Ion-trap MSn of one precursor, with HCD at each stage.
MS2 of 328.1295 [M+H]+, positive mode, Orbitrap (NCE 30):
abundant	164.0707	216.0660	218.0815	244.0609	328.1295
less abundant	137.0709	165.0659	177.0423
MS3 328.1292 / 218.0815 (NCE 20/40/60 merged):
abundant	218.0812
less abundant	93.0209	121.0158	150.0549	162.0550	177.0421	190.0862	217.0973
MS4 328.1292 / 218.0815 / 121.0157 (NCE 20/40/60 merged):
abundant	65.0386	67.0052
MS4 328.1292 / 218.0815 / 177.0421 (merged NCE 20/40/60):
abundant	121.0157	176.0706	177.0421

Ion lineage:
C17H18N3O4+, minus C5H6N2O gives C12H12NO3+, minus C6H9O gives C6H3NO2+
C17H18N3O4+, minus C5H6N2O gives C12H12NO3+, minus C3H5 gives C9H7NO3+
Which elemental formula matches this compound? C17H17N3O4. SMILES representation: O=C1CC(c2nc(C3CC3)no2)CN1c1ccc2c(c1)OCCO2.
